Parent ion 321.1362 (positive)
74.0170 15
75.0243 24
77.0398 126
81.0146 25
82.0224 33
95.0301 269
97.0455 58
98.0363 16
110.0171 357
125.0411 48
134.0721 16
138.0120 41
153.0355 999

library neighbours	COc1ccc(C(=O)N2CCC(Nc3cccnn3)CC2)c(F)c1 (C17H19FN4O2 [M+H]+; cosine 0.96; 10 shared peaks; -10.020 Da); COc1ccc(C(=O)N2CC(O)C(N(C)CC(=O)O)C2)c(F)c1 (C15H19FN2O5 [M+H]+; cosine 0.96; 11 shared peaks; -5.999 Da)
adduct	[M+H]+
formula	C15H17FN4O3
smiles	COc1ccc(C(=O)NCC2CCC(c3ncn[nH]3)O2)c(F)c1
instrument	Bruker timsTOF Pro 2
collision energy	60 eV
ccs	174.0
